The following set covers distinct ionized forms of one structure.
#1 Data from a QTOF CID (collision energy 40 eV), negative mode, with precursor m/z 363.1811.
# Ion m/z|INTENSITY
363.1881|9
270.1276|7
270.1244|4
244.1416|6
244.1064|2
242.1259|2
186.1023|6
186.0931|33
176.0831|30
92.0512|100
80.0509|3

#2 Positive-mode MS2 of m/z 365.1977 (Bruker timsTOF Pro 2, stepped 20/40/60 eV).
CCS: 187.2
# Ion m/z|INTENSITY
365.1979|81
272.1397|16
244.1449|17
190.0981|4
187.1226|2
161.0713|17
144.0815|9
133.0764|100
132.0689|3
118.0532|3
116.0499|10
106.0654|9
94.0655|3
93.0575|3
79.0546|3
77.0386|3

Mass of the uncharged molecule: 364.1884 from 363.1811 as [M-H]-, 364.1904 from 365.1977 as [M+H]+.
{"formula": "C21H24N4O2", "fragments": "from the [M-H]- precursor, 270.1244 C15H16N3O2-, 244.1416 C14H18N3O-, 186.1023 C11H12N3-, 92.0512 C6H6N-, 80.0509 C5H6N-", "smiles": "O=C(Nc1ccccc1)C1CCN(C(=O)c2ccc3c(n2)CNCC3)CC1"}
